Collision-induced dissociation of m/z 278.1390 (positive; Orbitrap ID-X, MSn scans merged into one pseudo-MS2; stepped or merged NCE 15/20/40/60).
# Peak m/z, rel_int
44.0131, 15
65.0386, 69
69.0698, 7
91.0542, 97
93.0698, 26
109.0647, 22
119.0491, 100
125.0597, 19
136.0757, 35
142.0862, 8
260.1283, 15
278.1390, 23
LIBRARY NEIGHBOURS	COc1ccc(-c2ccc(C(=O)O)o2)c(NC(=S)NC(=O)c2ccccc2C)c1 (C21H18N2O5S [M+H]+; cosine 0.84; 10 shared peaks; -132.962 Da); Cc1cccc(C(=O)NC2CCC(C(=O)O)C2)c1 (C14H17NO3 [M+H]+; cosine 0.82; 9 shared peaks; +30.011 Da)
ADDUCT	[M+H]+
FORMULA	C15H19NO4
FRAGMENTS	119.0491 C8H7O+; 91.0542 C7H7+; 65.0386 C5H5+
SMILES	Cc1ccc(C(=O)NC2(CC(=O)O)CCOCC2)cc1
